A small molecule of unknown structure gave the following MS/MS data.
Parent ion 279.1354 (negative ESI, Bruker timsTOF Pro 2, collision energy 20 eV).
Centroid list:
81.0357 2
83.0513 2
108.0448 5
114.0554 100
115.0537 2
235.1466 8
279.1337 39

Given [M-H]-, one obtains M = 279.1354 + 1.0073 = 280.1427 Da.
Mass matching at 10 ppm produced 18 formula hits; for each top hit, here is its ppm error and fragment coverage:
C14H20N2O4 +1.3 ppm, 100%
C11H21FN2O5 -2.8 ppm, 94%
C8H21N6O3P +5.0 ppm, 94%
Formula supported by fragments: C14H20N2O4, +1.3 ppm, RDBE 6.
Peak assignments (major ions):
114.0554 C5H8NO2-, loss of C9H11NO2
108.0448 C6H6NO-, loss of C8H13NO3
Candidate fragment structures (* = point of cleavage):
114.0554 *N1CCC(C(=O)O)C1
The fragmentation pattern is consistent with OC(=O)C1CCN(C(=O)Cc2c(CC)noc2CC)C1, formula C14H20N2O4.
